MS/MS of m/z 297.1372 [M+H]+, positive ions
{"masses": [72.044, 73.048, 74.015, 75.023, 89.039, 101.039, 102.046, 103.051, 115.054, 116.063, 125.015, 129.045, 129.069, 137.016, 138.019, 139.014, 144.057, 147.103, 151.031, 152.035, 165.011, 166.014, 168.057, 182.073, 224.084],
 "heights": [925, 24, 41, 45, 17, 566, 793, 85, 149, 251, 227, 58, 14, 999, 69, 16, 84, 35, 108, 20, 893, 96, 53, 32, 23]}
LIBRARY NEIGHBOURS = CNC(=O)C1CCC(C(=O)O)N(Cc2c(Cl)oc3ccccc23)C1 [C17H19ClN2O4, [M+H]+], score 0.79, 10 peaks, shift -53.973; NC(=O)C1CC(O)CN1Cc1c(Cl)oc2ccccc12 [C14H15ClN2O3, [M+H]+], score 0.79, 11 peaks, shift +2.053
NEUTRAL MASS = 296.1292
FORMULA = C15H21ClN2O2
PRECURSOR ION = C15H22ClN2O2+
FRAGMENTS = 165.011 C9H6ClO+; 137.016 C8H6Cl+; 102.046 C8H6+; 101.039 C8H5+; 72.044 C3H6NO+
SMILES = CN(C)C(=O)CC(CC(=O)N(C)C)c1ccc(Cl)cc1
NAME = 3-(4-chlorophenyl)-N,N,N',N'-tetramethylpentanediamide
INSTRUMENT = Bruker timsTOF Pro 2
COLLISION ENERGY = 60 eV
CCS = 166.5
